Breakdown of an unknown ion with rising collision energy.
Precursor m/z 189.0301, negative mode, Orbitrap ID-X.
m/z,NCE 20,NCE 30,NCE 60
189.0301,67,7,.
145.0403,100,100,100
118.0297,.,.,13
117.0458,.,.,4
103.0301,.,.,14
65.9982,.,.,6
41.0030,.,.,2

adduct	[M-H]-
fragments	145.0403 C8H5N2O-
formula	C9H6N2O3
class	Organoheterocyclic compounds / Diazanaphthalenes
smiles	c1cncc2c(=O)c(C(=O)O)c[nH]c12
name	4-HYDROXY-1,6-NAPHTHYRIDINE-3-CARBOXYLIC ACID
